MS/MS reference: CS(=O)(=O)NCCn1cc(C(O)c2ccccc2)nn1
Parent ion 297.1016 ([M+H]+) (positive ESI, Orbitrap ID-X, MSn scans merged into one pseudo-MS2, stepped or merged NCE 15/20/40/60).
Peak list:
91.0541:100[C7H7+] 71.0603:100 122.0270:89[C3H8NO2S+] 149.0379:87 44.0494:82[C2H6N+] 160.0757:77 171.0917:67[C11H11N2+] 251.0850:61
